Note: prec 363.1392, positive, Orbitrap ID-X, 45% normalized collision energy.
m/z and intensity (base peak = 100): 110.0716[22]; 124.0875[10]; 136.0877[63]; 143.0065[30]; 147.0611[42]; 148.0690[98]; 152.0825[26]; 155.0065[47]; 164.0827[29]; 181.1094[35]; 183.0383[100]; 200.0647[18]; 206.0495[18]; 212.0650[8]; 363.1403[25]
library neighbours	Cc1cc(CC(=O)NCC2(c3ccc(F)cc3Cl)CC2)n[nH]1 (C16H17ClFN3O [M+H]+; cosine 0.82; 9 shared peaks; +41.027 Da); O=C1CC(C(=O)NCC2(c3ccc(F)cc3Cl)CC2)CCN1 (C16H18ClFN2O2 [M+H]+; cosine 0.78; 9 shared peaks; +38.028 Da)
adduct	[M+H]+
neutral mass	362.1310
formula	C18H20ClFN4O
precursor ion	C18H21ClFN4O+
groups	amide; benzene ring; aryl fluoride; aryl chloride
smiles	c1cc(C2(CNC(=O)C3CCc4nnc(C)n4C3)CC2)c(Cl)cc1F
